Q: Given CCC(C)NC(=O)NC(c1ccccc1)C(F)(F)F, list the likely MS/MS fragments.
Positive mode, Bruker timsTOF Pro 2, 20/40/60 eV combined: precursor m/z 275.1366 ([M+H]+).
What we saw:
tall, >30%: 98.022,109.046,159.042,219.075,275.138
medium, 5-30%: 136.056,156.063,176.069,199.069
CCS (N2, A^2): 156.4
